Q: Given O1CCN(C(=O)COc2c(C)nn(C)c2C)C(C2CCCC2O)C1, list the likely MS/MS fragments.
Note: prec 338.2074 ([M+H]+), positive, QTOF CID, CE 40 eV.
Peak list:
major [>30%]: m/z 125.0712	139.0872	86.0600
moderate [5-30%]: m/z 100.0758	98.0602	114.0550	152.1076	154.1234	123.0924	109.0761	127.0864	72.0442	149.0716	183.1143	129.0791	196.1332	93.0699	97.0761	166.0863	128.0705
